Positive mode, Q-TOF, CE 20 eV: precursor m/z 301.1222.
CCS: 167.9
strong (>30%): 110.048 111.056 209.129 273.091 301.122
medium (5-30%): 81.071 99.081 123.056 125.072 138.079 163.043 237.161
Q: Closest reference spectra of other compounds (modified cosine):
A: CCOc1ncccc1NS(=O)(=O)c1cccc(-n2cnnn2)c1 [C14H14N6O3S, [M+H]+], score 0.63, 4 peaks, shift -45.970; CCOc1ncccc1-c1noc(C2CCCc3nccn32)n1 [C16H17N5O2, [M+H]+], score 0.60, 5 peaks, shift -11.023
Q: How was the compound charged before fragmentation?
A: [M+H]+
Q: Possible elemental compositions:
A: C13H26ClFS2 (+0.2 ppm), C13H20N2O4S (+1.8 ppm), C9H13F5N6 (+9.1 ppm); 44 CHNOPSFCl formulas within 10 ppm
Q: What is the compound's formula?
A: C13H20N2O4S
Q: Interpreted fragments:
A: 273.091 C11H17N2O4S+; 138.079 C7H10N2O+; 111.056 C5H7N2O+; 110.048 C5H6N2O+; 81.071 C6H9+
Q: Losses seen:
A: C2H4 (ethylene) to 273.091
Q: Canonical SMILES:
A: CCOc1ncccc1NS(=O)(=O)CC1CCCCO1
Q: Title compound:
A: N-(2-ethoxypyridin-3-yl)-1-(oxan-2-yl)methanesulfonamide
